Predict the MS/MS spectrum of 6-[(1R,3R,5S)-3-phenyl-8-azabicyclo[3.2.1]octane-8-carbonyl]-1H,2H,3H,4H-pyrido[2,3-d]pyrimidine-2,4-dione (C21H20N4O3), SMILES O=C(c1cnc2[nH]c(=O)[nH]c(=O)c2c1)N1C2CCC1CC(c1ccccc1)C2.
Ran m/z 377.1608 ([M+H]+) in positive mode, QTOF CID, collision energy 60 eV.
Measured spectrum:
- 30-100%: 91.055 [C7H7+]	147.020 [C7H3N2O2+]	190.026 [C8H4N3O3+]
- 5-30%: 105.071 [C8H9+]	115.055 [C9H7+]	117.071 [C9H9+]	119.025	128.063 [C10H8+]	129.071 [C10H9+]
- 0-5%: 77.039 [C6H5+]	79.029	127.055	135.020	141.071 [C11H9+]	149.035	162.031 [C7H4N3O2+]
CCS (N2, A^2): 195.3
